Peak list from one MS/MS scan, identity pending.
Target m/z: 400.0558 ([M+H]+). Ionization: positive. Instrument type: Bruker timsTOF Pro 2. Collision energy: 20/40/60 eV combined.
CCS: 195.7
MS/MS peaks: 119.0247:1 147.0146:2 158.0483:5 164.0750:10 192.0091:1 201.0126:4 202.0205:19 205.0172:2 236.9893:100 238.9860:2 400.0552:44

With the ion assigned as [M+H]+, the free molecule has mass 400.0558 - 1.0073 = 399.0485.
217 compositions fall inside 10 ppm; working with C16H18ClN3O3S2 (+1.8 ppm; RDBE 9).
Interpretation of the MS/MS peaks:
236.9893 C10H6ClN2OS+, loss of C6H13NO2S
201.0126 C10H5N2OS+, loss of C6H14ClNO2S
164.0750 C6H14NO2S+, loss of C10H5ClN2OS
Proposed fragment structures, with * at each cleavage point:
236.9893 *C(=O)Nc1ccc(-c2ccc(Cl)s2)nc1
201.0126 *C(=O)Nc1ccc(-c2ccc(*)s2)nc1
164.0750 *N1CCC(CS(C)(=O)=O)C1
The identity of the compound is CS(=O)(=O)CC1CCN(C(=O)Nc2ccc(-c3ccc(Cl)s3)nc2)C1, formula C16H18ClN3O3S2.
